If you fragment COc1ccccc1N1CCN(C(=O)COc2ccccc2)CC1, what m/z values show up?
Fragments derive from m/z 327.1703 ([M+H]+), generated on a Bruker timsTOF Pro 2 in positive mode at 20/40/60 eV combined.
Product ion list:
- big peaks: 327.1708 [C19H23N2O3+]
- mid-size peaks: 77.0388 [C6H5+]; 79.0545 [C6H7+]; 107.0493 [C7H7O+]; 120.0448 [C7H6NO+]; 121.0523 [C7H7NO+]; 134.0604 [C8H8NO+]; 136.0759 [C8H10NO+]; 149.0835 [C9H11NO+]; 150.0917 [C9H12NO+]; 162.0916 [C10H12NO+]; 176.0709 [C10H10NO2+]; 190.1105 [C11H14N2O+]; 193.1340 [C11H17N2O+]; 204.1023 [C12H14NO2+]; 284.1287 [C17H18NO3+]
- small peaks: 106.0654 [C7H8N+]; 118.0654 [C8H8N+]
